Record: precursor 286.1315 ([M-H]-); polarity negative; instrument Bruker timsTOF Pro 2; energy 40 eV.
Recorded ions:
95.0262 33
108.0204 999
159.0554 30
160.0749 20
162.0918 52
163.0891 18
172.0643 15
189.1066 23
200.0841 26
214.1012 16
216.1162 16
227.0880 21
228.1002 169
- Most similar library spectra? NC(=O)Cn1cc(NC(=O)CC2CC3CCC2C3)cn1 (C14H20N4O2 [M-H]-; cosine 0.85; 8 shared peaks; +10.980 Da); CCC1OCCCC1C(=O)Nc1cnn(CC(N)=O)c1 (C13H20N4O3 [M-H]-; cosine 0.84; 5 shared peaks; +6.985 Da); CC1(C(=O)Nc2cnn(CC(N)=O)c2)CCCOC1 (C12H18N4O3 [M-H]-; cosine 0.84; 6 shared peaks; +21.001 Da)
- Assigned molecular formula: C14H17N5O2
- Calc. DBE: 9
- Does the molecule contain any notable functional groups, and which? amide, aniline nitrogen, benzene ring, pyrazole
- Proposed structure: CN(C)c1cccc(C(=O)Nc2cnn(CC(N)=O)c2)c1
